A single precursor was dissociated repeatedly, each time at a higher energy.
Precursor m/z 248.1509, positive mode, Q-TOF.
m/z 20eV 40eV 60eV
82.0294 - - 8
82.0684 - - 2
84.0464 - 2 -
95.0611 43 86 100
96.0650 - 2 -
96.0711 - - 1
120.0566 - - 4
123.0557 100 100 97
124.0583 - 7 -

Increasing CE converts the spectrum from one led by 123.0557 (C6H7N2O+) to one led by 95.0611 (C5H7N2+).
{"adduct": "[M+H]+", "fragments": "123.0557 C6H7N2O+; 95.0611 C5H7N2+", "formula": "C12H17N5O", "smiles": "Cc1c(C(=O)N(C)Cc2cnn(C)c2)cnn1C"}
